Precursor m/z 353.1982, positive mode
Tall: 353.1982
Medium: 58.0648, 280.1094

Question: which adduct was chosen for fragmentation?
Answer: [M+H]+
Question: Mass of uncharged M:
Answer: 352.1918
Question: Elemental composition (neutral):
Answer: C19H29ClN2O2
Question: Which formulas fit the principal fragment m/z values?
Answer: 280.1094 C15H19ClNO2+, 58.0648 C3H8N+
Question: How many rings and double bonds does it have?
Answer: 6
Question: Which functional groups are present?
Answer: amide; secondary amine; benzene ring; piperidine; aryl chloride
Question: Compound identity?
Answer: 2-(4-chlorophenoxy)-2-methyl-N-(2,2,6,6-tetramethylpiperidin-4-yl)propanamide
Question: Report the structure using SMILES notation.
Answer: CC1(C)CC(NC(=O)C(C)(C)Oc2ccc(Cl)cc2)CC(C)(C)N1
Question: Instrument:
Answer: Orbitrap ID-X
Question: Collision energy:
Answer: NCE 20
